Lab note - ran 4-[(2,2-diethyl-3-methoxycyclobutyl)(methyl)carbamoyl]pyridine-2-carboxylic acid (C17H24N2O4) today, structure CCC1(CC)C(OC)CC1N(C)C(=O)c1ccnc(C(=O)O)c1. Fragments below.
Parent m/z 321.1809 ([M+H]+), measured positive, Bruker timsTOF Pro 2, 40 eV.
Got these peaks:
133.076 100 C8H9N2+
85.065 30 C5H9O+
99.081 30 C6H11O+
161.073 29 C9H9N2O+
179.081 23
92.049 23 C6H6N+
133.072 20
135.093 15 C8H11N2+
Collision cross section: 181.4
